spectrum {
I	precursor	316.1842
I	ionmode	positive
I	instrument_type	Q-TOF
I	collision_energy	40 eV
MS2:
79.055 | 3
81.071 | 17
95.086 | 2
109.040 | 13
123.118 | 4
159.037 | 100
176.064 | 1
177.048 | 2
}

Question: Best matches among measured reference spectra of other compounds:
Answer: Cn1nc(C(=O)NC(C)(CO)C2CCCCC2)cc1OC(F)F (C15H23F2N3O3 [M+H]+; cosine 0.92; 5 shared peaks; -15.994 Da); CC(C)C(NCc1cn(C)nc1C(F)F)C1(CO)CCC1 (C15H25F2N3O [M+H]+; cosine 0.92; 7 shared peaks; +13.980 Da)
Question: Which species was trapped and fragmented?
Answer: [M+H]+
Question: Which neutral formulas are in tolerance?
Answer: C17H27ClFNO (+1.3 ppm), C13H28F2NO3P (-1.8 ppm), C15H23F2N3O2 (+3.5 ppm), C9H26ClN7O3 (-5.2 ppm), C10H26FN5O3S (+9.2 ppm); 22 CHNOPSFCl formulas within 10 ppm
Question: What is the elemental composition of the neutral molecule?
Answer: C15H23F2N3O2
Question: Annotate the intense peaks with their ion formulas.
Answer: 159.037 C6H5F2N2O+; 123.118 C9H15+; 81.071 C6H9+
Question: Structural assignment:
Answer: Cc1cc(C(=O)NC(C(C)C)C2(CO)CCC2)nn1C(F)F
